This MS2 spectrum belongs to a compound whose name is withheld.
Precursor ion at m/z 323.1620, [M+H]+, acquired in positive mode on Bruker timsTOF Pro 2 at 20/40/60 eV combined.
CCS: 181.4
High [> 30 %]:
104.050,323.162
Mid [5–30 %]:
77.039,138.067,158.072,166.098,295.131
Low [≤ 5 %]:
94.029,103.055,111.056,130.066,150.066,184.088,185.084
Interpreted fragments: 166.098 C8H12N3O+; 158.072 C9H8N3+; 138.067 C6H8N3O+
Ion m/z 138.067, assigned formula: C6H8N3O+
Loss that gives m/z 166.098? C9H7N3
Is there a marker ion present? 77.039 = phenyl
What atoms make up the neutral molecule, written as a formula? C17H18N6O
How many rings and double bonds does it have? 12
Substructures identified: aniline nitrogen; benzene ring; pyrimidine
Annotated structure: CCOc1cc(N2CCn3c(nnc3-c3ccccc3)C2)ncn1
